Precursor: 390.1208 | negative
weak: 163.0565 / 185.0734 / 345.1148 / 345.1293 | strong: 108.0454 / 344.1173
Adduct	[M+HCOO]-
Neutral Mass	345.1244
Formula	C18H20ClN3O2
Fragments	344.1173 C18H19ClN3O2-; 108.0454 C6H6NO-
Groups	amide; aniline nitrogen; benzene ring; pyridine; pyrrolidine; aryl chloride
Smiles	Cc1cc(=O)[nH]cc1C(=O)NCC1CCN(c2ccc(Cl)cc2)C1
Name	N-{[1-(4-chlorophenyl)pyrrolidin-3-yl]methyl}-4-methyl-6-oxo-1,6-dihydropyridine-3-carboxamide
Instrument	Bruker timsTOF Pro 2
Collision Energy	40 eV
Ccs	196.3
